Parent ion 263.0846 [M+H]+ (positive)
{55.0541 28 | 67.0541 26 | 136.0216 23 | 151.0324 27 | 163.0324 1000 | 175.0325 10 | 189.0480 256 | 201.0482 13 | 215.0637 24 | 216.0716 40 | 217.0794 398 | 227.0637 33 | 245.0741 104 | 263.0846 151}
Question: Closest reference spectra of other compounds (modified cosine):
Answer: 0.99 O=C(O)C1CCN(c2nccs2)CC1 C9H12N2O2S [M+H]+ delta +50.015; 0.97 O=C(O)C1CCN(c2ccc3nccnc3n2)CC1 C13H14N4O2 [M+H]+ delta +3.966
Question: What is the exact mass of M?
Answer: 262.0776
Question: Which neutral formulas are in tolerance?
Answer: C13H14N2O2S (-1.0 ppm), C10H12F2N2O4 (+3.1 ppm), C8H14F4N2OS (+3.9 ppm), C6H17ClFN4O2P (+4.4 ppm), C15H15ClO2 (+4.8 ppm); 18 CHNOPSFCl formulas within 5 ppm
Question: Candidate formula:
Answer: C13H14N2O2S
Question: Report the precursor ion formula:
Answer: C13H15N2O2S+
Question: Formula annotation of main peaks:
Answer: 245.0741 C13H13N2OS+, 227.0637 C13H11N2S+, 217.0794 C12H13N2S+, 216.0716 C12H12N2S+, 189.0480 C10H9N2S+, 163.0324 C8H7N2S+
Question: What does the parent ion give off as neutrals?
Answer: H2O (water) to 245.0741, H4O2 (two waters) to 227.0637, CH2O2 (formic acid (or H2O + CO)) to 217.0794
Question: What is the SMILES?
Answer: c1(N2CCC(C(=O)O)CC2)nc2ccccc2s1
Question: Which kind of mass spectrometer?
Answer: Orbitrap ID-X
Question: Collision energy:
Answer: NCE 45%
